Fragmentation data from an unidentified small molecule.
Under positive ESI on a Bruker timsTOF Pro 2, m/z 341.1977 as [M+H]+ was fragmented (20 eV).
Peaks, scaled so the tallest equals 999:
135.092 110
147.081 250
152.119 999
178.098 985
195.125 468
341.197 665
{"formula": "C19H24N4O2", "smiles": "COc1cccc2c1CCC2NC(=O)NCc1cccc(N(C)C)n1", "name": "1-{[6-(dimethylamino)pyridin-2-yl]methyl}-3-(4-methoxy-2,3-dihydro-1H-inden-1-yl)urea"}
